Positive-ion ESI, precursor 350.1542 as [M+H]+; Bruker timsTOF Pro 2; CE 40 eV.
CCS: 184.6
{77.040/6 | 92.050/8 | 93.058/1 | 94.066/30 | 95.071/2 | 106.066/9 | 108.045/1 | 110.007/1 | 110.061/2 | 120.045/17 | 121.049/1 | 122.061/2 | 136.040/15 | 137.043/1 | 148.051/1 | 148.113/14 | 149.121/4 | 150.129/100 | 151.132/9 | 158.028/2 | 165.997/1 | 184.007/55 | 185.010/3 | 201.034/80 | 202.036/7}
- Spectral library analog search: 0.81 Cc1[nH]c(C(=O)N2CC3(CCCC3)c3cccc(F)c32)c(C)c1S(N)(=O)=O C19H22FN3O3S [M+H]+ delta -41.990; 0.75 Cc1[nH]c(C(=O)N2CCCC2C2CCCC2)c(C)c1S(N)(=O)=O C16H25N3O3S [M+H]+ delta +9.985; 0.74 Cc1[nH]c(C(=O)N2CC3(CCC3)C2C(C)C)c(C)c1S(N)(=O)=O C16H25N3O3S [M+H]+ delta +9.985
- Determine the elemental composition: C17H23N3O3S
- Identify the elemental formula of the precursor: C17H24N3O3S+
- For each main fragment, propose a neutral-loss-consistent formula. 184.007 C7H6NO3S+, 150.129 C10H16N+, 148.113 C10H14N+, 120.045 C7H6NO+, 94.066 C6H8N+
- Exam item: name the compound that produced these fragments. N-butyl-3,5-dimethyl-N-phenyl-4-sulfamoyl-1H-pyrrole-2-carboxamide
- Report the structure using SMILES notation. CCCCN(C(=O)c1[nH]c(C)c(S(N)(=O)=O)c1C)c1ccccc1
